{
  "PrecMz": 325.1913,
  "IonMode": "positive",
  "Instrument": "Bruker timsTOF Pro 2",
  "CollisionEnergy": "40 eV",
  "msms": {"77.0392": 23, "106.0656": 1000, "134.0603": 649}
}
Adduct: [M+H]+. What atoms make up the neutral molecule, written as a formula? C20H24N2O2. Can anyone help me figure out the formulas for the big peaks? 134.0603 C8H8NO+, 106.0656 C7H8N+. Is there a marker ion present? 77.0392 = phenyl. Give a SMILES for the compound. COc1ccc(C2CCN(Cc3ccc(C(N)=O)cc3)CC2)cc1.
